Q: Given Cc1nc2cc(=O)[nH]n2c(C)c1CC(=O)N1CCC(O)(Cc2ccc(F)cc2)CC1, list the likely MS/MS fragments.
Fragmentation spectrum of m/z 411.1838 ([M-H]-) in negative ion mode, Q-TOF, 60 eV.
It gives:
176.083 100 C9H10N3O-
109.047 22 C7H6F-
147.056 15 C8H7N2O-
174.067 14 C9H8N3O-
202.062 13 C10H8N3O2-
120.046 6
175.075 6
187.051 5 C10H7N2O2-
CCS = 190.8
